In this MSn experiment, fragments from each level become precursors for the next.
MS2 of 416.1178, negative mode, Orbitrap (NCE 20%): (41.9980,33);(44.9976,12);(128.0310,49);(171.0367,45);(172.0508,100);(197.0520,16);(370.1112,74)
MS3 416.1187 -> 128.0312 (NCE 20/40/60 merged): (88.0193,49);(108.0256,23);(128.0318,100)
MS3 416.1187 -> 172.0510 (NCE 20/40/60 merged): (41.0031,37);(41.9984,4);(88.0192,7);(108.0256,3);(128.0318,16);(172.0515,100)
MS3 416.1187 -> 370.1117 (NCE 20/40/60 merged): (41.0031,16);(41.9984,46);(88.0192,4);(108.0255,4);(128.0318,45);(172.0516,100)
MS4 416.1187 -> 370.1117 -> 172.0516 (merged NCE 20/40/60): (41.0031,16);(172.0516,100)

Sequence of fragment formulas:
C19H16F2N5O4- -(C13H12N4O4)-> C6H4F2N-
C19H16F2N5O4- -(C10H10F2N2O3)-> C9H6N3O-
C19H16F2N5O4- -(CH2O2)-> C18H14F2N5O2- -(C9H8F2N2O)-> C9H6N3O-
Adduct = [M+HCOO]-
Formula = C18H15F2N5O2
Smiles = O=C(NCCn1nc(-c2cccnc2)ccc1=O)Nc1ccc(F)cc1F
